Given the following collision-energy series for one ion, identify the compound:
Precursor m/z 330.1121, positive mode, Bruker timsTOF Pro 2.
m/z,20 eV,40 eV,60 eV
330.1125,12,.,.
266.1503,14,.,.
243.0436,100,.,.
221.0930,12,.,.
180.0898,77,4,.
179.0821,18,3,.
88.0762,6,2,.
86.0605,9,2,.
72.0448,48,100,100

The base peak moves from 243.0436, C9H11N2O4S+, at the lowest energy to 72.0448, C3H6NO+, at the highest.
{"adduct": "[M+H]+", "fragments": "243.0436 C9H11N2O4S+, 180.0898 C9H12N2O2+, 179.0821 C9H11N2O2+, 72.0448 C3H6NO+", "formula": "C13H19N3O5S", "name": "3-[(morpholine-4-sulfonyl)amino]phenyl N,N-dimethylcarbamate", "smiles": "CN(C)C(=O)Oc1cccc(NS(=O)(=O)N2CCOCC2)c1"}
